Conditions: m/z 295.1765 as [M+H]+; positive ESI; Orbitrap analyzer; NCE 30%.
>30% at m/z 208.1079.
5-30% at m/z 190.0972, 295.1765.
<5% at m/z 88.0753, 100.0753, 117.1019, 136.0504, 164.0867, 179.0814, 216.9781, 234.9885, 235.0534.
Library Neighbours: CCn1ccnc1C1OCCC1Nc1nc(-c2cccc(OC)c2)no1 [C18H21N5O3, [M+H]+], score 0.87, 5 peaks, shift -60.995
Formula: C14H22N4O3
Precursor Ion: C14H23N4O3+
Rdbe: 6
Smiles: Cn1nc(C2CCCOC2)cc1NC(=O)N1CCCCO1
